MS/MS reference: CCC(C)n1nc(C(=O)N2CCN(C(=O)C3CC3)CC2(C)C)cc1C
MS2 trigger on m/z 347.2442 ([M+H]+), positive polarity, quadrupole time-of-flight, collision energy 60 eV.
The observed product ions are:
```
(98.0975 53) C6H12N+;
(108.0567 705) C5H6N3+;
(109.0406 999) C5H5N2O+;
(136.0767 30) C8H10NO+;
(152.0832 380) C7H10N3O+;
(164.1193 52) C9H14N3+;
(165.1036 36) C9H13N2O+;
(166.1235 93) C10H16NO+;
(208.1454 60) C11H18N3O+
```
